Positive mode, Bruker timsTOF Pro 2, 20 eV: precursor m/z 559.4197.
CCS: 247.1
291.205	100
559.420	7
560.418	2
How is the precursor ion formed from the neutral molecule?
[2M+Na]+
Empirical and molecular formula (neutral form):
C15H28N2O2
Q: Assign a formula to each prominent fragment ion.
291.205 C15H28N2NaO2+
